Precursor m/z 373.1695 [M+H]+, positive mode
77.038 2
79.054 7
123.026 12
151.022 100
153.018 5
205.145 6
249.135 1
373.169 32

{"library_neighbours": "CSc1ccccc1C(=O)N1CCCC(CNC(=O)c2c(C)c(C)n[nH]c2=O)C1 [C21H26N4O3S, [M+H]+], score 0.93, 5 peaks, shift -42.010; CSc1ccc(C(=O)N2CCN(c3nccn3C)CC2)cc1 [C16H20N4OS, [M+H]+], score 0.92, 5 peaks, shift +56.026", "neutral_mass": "372.1620", "formula": "C19H24N4O2S", "diagnostic_ions": "77.038 = phenyl", "smiles": "c1cc(C(=O)N2CCCC(c3n[nH]cc3C(=O)N(C)C)C2)ccc1SC", "instrument": "Bruker timsTOF Pro 2", "collision_energy": "stepped 20/40/60 eV", "ccs": "190.6"}
